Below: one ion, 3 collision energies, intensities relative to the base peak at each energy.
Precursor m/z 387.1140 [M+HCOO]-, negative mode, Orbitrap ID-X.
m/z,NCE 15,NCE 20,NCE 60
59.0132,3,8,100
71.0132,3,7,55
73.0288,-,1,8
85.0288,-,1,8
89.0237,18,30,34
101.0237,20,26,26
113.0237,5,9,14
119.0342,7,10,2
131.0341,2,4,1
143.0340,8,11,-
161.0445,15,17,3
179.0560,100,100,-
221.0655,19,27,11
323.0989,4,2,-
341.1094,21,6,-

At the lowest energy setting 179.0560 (C6H11O6-) is the base peak; at the highest, 59.0132 (C2H3O2-) is.
Question: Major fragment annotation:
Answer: 341.1094 C12H21O11-, 221.0655 C8H13O7-, 179.0560 C6H11O6-, 161.0445 C6H9O5-, 143.0340 C6H7O4-, 119.0342 C4H7O4-, 113.0237 C5H5O3-, 101.0237 C4H5O3-
Question: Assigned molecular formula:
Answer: C12H22O11
Question: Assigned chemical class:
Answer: Organic oxygen compounds / Organooxygen compounds
Question: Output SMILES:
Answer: OC1C(COC2OC(CO)C(O)C(O)C2O)OC(O)C(O)C1O
Question: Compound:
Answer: melibiose
